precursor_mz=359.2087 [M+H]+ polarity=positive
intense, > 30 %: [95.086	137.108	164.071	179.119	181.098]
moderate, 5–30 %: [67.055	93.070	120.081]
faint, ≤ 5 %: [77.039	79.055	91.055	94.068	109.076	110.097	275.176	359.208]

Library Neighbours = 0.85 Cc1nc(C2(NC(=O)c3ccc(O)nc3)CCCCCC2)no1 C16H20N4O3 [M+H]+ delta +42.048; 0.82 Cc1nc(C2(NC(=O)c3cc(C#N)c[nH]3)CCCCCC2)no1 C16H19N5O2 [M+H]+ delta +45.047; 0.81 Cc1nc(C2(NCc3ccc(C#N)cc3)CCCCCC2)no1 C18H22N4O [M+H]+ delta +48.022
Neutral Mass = 358.2005
Formula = C19H26N4O3
Precursor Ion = C19H27N4O3+
Fragments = 181.098 C9H13N2O2+, 179.119 C10H15N2O+, 164.071 C9H10NO2+, 137.108 C8H13N2+, 120.081 C8H10N+, 95.086 C7H11+, 93.070 C7H9+, 67.055 C5H7+
Rdbe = 9
Smiles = Cc1nc(C2(NC(=O)c3noc4c3CCCCC4)CCCCCC2)no1
Instrument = Bruker timsTOF Pro 2
Collision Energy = 20/40/60 eV combined
Ccs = 189.3
